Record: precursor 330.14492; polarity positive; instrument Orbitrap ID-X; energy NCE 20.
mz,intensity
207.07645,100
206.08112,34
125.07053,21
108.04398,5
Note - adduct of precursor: [M+H]+
Which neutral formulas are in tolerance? C17H19N3O4 (+0.3 ppm), C9H21ClFN7O3 (-0.6 ppm), C12H19F4N3O3 (+4.2 ppm); 25 CHNOPSFCl formulas within 5 ppm
Determine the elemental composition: C17H19N3O4
For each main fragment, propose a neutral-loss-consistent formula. 207.07645 C10H11N2O3+, 206.08112 C11H12NO3+, 125.07053 C6H9N2O+, 108.04398 C6H6NO+
Structure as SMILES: COc1ccc(NC(=O)CCC(=O)NN=Cc2ccc(C)o2)cc1
